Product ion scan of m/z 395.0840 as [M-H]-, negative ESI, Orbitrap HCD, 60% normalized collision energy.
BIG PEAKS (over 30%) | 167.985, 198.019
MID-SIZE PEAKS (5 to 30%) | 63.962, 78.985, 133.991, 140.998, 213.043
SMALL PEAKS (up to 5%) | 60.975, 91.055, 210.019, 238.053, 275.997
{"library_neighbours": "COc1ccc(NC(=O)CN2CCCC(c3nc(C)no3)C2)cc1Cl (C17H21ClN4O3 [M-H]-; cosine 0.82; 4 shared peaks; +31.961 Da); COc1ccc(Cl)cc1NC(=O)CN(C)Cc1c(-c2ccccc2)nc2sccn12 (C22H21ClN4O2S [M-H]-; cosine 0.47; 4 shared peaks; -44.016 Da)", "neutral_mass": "396.0911", "candidate_formulas": "C18H21ClN2O4S (+0.6 ppm), C21H17ClF4O (+2.2 ppm), C20H17F4O2P (+2.6 ppm), C27H12N2O2 (+3.5 ppm); 104 CHNOPSFCl formulas within 5 ppm", "formula": "C18H21ClN2O4S", "fragments": "213.043 C9H10ClN2O2-, 78.985 CH3O2S-, 63.962 O2S-", "smiles": "COc1ccc(NC(=O)CN(CCc2ccccc2)S(C)(=O)=O)cc1Cl"}
